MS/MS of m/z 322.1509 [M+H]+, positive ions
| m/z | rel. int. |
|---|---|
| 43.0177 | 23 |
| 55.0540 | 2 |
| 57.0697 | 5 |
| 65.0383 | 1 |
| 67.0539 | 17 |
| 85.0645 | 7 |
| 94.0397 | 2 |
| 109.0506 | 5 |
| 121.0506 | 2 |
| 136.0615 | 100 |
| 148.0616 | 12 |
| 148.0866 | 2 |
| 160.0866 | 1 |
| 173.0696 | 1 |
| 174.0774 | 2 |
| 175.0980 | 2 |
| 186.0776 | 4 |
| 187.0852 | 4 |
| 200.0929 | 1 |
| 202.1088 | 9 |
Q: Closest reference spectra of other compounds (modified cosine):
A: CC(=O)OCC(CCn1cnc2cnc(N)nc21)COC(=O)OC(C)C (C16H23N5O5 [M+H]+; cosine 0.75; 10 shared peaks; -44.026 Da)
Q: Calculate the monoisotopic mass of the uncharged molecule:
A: 321.1437
Q: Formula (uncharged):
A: C14H19N5O4
Q: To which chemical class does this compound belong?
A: Imidazopyrimidines / Purines and purine derivatives
Q: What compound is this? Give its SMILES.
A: CC(=O)OCC(CCn1cnc2cnc(N)nc21)COC(C)=O
Q: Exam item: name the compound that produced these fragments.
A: famciclovir
Q: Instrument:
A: Orbitrap ID-X
Q: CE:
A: NCE 60%
